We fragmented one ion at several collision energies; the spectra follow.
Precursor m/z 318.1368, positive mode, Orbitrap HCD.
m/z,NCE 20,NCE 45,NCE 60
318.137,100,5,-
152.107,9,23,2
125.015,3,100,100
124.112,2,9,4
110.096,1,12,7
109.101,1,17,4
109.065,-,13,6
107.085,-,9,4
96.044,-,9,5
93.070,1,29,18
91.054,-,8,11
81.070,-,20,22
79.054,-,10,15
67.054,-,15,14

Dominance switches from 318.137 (C17H21ClN3O+) to 125.015 (C7H6Cl+) across the collision energy range.
{"adduct": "[M+H]+", "fragments": "125.015 C7H6Cl+, 110.096 C7H12N+, 109.101 C8H13+, 93.070 C7H9+, 91.054 C7H7+, 81.070 C6H9+, 79.054 C6H7+, 67.054 C5H7+", "formula": "C17H20ClN3O", "smiles": "Clc1ccc(Cc2noc(CC3CC4CCC(C3)N4)n2)cc1"}
